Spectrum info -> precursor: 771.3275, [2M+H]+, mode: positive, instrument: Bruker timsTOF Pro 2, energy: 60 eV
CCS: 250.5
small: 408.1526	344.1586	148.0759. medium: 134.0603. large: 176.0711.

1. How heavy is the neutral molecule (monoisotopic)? 385.1613
2. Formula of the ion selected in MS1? C36H45F6N6O6+
3. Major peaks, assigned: 176.0711 C10H10NO2+; 134.0603 C8H8NO+
4. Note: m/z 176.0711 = C10H10NO2+
5. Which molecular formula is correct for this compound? C18H22F3N3O3
6. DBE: 8
7. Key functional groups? amide; benzene ring; piperidine; trifluoromethyl
8. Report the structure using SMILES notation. CC(=O)Nc1cc(C(=O)NCC2CCN(C(=O)C(F)(F)F)CC2)ccc1C
